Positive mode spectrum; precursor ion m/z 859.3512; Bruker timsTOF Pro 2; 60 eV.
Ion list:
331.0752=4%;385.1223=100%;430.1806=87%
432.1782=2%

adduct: [2M+H]+
formula: C22H27N3O4S
smiles: CN(C)C(=O)c1ccc(NC(=O)c2cccc(S(=O)(=O)N3CCCCCC3)c2)cc1
